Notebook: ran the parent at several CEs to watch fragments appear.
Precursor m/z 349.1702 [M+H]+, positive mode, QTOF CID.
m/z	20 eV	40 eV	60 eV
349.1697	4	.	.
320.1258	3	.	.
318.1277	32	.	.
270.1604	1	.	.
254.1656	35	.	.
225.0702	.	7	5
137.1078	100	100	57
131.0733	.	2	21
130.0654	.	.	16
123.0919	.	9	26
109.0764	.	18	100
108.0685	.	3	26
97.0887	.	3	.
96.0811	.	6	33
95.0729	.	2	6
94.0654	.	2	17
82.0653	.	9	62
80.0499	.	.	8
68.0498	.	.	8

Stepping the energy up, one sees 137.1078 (C8H13N2+) lose its lead to 109.0764 (C6H9N2+).
Identify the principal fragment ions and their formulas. 318.1277 C16H20N3O2S+; 254.1656 C16H20N3+; 137.1078 C8H13N2+; 131.0733 C9H9N+; 130.0654 C9H8N+; 123.0919 C7H11N2+; 109.0764 C6H9N2+; 108.0685 C6H8N2+. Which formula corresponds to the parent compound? C17H24N4O2S. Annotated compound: 1-[(1-ethyl-3,5-dimethyl-1H-pyrazol-4-yl)methyl]-N-methyl-2,3-dihydro-1H-indole-5-sulfonamide. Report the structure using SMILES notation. CCn1nc(C)c(CN2CCc3cc(S(=O)(=O)NC)ccc32)c1C.
